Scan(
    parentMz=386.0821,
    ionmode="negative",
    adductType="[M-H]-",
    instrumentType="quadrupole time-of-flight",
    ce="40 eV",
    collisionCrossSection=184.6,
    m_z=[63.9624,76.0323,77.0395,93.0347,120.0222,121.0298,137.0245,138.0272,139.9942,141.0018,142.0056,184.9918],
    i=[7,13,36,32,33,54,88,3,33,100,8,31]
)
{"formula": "C18H17N3O5S", "fragments": "141.0018 C6H5O2S-; 139.9942 C4H2N3OS-; 121.0298 C7H5O2-; 93.0347 C6H5O-; 77.0395 C6H5-", "smiles": "Cc1c(NS(=O)(=O)c2ccc(C(=O)O)cc2)c(=O)n(-c2ccccc2)n1C"}
